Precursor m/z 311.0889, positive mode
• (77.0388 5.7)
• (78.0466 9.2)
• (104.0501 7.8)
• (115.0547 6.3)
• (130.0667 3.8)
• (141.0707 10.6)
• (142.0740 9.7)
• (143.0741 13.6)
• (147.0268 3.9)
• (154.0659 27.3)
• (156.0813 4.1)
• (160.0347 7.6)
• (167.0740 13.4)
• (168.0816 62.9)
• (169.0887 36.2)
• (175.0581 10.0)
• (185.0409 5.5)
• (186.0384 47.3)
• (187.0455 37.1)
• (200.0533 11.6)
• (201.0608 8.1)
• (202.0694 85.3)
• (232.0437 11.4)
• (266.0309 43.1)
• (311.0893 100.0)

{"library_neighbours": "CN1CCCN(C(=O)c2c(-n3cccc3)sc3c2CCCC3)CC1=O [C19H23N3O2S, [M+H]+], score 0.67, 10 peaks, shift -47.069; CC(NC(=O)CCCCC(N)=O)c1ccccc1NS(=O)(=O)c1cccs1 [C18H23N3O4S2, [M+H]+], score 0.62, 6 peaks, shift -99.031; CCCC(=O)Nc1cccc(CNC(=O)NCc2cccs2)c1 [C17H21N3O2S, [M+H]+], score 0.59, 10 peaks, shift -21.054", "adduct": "[M+H]+", "neutral_mass": "310.0810", "formula": "C14H18N2O2S2", "precursor_ion": "C14H19N2O2S2+", "rdbe": "7", "smiles": "Cc1ccc(S(=O)(=O)Nc2cccc(CN(C)C)c2)s1", "instrument": "Bruker timsTOF Pro 2", "collision_energy": "stepped 20/40/60 eV", "ccs": "172.2"}
